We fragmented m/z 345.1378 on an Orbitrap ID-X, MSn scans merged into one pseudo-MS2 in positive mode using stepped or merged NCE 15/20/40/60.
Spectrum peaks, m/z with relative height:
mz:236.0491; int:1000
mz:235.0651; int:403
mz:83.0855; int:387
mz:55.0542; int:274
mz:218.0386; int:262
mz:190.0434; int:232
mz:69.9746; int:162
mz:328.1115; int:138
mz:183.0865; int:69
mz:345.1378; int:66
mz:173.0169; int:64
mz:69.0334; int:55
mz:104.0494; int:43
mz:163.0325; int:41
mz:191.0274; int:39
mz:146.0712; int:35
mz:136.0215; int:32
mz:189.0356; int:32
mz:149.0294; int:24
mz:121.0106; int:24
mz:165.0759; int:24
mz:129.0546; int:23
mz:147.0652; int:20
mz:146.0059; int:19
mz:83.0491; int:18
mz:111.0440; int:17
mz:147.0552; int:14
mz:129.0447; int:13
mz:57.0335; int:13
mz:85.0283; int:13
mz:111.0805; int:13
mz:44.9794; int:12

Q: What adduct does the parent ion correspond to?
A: [M+H]+
Q: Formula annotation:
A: C17H20N4O2S
Q: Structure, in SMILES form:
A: c1(Nc2ccccc2)nc(C(N)=O)c(NC(=O)C2CCCCC2)s1
